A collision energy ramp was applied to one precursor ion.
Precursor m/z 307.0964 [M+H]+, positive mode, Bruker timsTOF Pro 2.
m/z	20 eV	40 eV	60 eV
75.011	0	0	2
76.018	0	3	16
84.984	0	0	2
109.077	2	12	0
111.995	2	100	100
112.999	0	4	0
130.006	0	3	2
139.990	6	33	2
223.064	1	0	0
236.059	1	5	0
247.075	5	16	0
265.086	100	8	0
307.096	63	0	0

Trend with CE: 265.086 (C12H14ClN4O+) dominant early, 111.995 (C5H3ClN+) dominant late.
Q: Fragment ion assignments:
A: 265.086 C12H14ClN4O+, 247.075 C12H12ClN4+, 139.990 C6H3ClNO+, 111.995 C5H3ClN+, 109.077 C6H9N2+, 76.018 C5H2N+
Q: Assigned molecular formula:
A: C14H15ClN4O2
Q: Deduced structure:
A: Cc1nc(C2CCCN(C(=O)c3ccc(Cl)cn3)C2)no1
